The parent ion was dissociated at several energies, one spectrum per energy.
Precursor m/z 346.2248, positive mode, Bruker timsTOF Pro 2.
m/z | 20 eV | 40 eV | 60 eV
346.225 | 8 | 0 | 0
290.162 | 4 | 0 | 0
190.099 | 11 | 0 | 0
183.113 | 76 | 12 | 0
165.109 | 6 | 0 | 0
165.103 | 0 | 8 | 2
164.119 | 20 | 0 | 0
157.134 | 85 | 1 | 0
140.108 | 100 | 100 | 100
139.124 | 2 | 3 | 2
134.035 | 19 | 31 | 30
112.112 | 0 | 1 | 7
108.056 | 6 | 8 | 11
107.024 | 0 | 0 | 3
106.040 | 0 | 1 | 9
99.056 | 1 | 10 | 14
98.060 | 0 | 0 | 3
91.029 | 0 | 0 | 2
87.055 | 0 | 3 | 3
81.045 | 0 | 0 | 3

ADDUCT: [M+H]+
FORMULA: C18H27N5O2
SMILES: CC(C)(C)n1cc(C#N)cc1NC(=O)NCCN1CCCCCC1=O
